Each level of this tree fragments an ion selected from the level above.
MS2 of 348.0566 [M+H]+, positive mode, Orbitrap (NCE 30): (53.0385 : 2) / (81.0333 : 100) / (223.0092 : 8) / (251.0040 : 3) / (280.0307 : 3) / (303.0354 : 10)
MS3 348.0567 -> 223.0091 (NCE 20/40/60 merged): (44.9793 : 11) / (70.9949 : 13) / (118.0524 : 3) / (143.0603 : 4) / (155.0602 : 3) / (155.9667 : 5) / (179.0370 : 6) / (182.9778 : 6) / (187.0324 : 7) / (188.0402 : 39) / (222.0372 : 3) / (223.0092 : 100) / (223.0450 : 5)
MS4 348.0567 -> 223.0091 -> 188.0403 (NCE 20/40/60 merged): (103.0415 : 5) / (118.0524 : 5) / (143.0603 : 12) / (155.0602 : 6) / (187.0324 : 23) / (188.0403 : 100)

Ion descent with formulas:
C16H15ClN3O2S+ -(C6H7NO2)-> C10H8ClN2S+ -(Cl)-> C10H8N2S+
Molecular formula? C16H14ClN3O2S
Translate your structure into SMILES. O=C(Cc1csc(Nc2cccc(Cl)c2)n1)NCc1ccco1
